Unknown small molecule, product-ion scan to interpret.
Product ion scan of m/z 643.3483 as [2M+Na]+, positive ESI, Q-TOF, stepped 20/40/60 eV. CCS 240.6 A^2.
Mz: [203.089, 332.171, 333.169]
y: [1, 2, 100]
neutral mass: 310.1794
precursor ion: C36H44N8NaO2+
fragments: 333.169 C18H22N4NaO+
formula: C18H22N4O
rdbe: 10
groups: amide, benzene ring
smiles: O=C(CCc1nnc[nH]1)N(C1CC1)C1CCCc2ccccc21
